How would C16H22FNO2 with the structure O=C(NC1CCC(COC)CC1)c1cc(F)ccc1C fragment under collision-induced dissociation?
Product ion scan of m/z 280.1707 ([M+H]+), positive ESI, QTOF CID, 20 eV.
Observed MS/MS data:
INTENSE [>30%]: m/z 137.040 [C8H6FO+] 154.067 [C8H9FNO+] 280.171 [C16H23FNO2+]
MODERATE [5-30%]: m/z 95.086 [C7H11+] 248.146 [C15H19FNO+]
FAINT [<5%]: m/z 109.046 [C7H6F+] 111.061 [C7H8F+]
CCS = 163.4
